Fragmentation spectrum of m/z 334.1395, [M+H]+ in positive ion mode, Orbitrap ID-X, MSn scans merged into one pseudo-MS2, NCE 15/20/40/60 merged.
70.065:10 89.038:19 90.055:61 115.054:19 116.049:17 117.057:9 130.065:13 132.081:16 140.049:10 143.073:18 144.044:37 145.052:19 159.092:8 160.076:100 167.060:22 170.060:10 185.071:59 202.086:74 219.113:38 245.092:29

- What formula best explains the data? C16H19N3O5
- Which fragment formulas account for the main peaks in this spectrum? 219.113 C12H15N2O2+, 202.086 C12H12NO2+, 185.071 C11H9N2O+, 160.076 C10H10NO+, 90.055 C3H8NO2+
- Substructure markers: 130.065 = indolylmethyl (quinolinium)
- Class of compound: Organic acids and derivatives / Carboxylic acids and derivatives
- Detected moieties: ester; methoxy; urea; benzene ring; indole
- Suggested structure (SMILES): C(=O)(CNC(=O)NC(Cc1c[nH]c2ccccc12)C(=O)OC)OC
